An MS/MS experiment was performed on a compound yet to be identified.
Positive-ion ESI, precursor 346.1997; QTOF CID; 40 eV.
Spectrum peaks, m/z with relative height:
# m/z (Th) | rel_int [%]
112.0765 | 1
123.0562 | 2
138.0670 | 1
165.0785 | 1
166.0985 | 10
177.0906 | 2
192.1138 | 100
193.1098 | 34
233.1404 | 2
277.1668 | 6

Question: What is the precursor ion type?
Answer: [M+H]+
Question: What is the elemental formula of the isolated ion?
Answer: C16H24N7O2+
Question: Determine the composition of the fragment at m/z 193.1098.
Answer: C9H13N4O+
Question: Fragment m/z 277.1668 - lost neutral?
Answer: C2H3N3
Question: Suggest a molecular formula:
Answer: C16H23N7O2
Question: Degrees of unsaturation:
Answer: 9
Question: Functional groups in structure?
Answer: amide; methoxy; aniline nitrogen; piperazine; pyrimidine
Question: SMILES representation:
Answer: COc1cc(C)nc(N2CCN(C(=O)CCCn3cncn3)CC2)n1
